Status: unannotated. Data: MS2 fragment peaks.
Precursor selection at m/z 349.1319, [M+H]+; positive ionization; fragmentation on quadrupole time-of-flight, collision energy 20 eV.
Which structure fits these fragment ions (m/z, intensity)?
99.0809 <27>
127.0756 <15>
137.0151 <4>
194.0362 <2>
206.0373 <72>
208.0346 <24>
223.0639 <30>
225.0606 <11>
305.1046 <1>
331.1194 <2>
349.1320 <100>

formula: C18H21ClN2O3
smiles: c1(-c2ccc(Cl)cc2)oc(CNC(=O)C2CCCOC2C)nc1C
